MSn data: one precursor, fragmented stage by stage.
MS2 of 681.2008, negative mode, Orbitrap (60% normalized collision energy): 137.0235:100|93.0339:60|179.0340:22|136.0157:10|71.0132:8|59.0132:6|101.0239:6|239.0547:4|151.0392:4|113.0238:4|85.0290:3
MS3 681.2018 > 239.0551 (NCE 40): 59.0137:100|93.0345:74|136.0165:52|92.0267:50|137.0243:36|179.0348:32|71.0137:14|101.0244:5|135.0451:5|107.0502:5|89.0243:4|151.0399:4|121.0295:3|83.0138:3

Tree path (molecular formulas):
C31H37O17- -(C20H26O11)-> C11H11O6-
1. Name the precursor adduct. [M-H]-
2. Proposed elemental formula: C31H38O17
3. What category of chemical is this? Phenylpropanoids and polyketides > Cinnamic acids and derivatives > Hydroxycinnamic acids and derivatives
4. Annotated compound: Tenuifoliside A
5. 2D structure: COc1cc(C=CC(=O)OC2C(O)C(CO)OC2(CO)OC2OC(COC(=O)c3ccc(O)cc3)C(O)C(O)C2O)cc(OC)c1OC
